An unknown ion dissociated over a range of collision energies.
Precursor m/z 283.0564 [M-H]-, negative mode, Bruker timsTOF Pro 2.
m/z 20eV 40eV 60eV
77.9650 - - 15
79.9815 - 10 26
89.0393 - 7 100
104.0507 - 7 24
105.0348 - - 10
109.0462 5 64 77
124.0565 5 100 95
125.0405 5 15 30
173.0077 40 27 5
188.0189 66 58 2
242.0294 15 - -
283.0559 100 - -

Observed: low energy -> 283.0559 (C12H12FN2O3S-) base peak; high energy -> 89.0393 (C7H5-) base peak.
Formula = C12H13FN2O3S
Smiles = Cc1cc(F)cc(S(=O)(=O)NCc2cc(C)no2)c1
